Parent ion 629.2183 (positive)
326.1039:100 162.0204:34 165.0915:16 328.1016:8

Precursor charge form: [2M+Na]+. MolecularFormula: C13H21NO5S. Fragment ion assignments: 326.1039 C13H21NNaO5S+, 165.0915 C10H13O2+, 162.0204 C3H9NNaO3S+. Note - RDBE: 4. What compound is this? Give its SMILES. COCCS(=O)(=O)NC(C)c1cc(OC)ccc1OC. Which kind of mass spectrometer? Bruker timsTOF Pro 2. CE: 40 eV. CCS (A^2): 243.9.
